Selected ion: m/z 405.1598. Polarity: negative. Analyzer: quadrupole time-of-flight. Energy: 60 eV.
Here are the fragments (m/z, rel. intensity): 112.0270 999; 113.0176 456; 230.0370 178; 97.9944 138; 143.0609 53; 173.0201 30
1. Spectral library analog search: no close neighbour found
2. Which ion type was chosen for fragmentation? [M+HCOO]-
3. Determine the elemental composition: C18H24N4O2S
4. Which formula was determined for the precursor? C19H25N4O4S-
5. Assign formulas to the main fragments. 113.0176 C4H5N2S-, 112.0270 C4H4N2O2-, 97.9944 C3H2N2S-
6. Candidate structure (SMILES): CNC(=O)CN(CC(C)C)C(=O)c1cccc(-n2ccnc2SC)c1
